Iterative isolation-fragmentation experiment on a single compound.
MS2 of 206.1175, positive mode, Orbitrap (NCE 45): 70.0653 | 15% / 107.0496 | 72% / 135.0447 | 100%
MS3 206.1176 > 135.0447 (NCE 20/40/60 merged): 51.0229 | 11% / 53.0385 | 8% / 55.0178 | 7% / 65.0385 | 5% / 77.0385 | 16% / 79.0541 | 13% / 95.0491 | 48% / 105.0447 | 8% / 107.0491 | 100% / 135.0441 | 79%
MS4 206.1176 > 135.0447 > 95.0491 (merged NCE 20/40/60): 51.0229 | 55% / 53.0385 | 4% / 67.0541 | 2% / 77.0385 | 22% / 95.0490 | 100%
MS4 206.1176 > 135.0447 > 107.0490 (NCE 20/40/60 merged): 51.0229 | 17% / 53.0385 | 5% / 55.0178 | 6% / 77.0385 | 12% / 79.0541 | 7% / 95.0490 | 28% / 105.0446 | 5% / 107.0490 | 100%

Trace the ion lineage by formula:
C12H16NO2+ -(C4H9N)-> C8H7O2+ -(C2O)-> C6H7O+
C12H16NO2+ -(C4H9N)-> C8H7O2+ -(CO)-> C7H7O+
1. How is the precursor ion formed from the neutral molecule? [M+H]+
2. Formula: C12H15NO2
3. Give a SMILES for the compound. O=C(O)c1ccc(CN2CCCC2)cc1
